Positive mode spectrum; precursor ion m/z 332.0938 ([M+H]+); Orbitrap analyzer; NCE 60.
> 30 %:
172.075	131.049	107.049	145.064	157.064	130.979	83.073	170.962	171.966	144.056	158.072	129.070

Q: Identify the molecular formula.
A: C17H17NO4S
Q: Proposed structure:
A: c12ccccc1C=CC1(CCCN(S(=O)(=O)c3ccoc3)C1)O2
